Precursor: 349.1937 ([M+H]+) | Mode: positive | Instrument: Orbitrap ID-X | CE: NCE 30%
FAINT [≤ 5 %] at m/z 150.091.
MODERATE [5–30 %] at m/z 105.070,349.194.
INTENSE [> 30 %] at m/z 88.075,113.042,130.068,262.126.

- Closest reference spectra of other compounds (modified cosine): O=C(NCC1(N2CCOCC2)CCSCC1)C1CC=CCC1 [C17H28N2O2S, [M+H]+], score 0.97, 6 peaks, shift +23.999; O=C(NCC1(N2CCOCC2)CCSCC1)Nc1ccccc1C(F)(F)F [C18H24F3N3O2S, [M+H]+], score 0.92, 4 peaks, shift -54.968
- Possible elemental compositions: C11H24N8O5 (-1.6 ppm), C19H28N2O2S (-2.1 ppm), C13H27F3N2O5 (-2.2 ppm), C21H29ClO2 (+2.3 ppm), C19H25FN2O3 (+4.3 ppm); 21 CHNOPSFCl formulas within 5 ppm
- What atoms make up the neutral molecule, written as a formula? C19H28N2O2S
- Note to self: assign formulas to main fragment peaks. 262.126 C15H20NOS+; 130.068 C6H12NS+; 88.075 C4H10NO+
- Rings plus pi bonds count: 7
- Present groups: amide, tertiary amine, thioether, benzene ring, morpholine
- Proposed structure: Cc1cccc(CC(=O)NCC2(N3CCOCC3)CCSCC2)c1
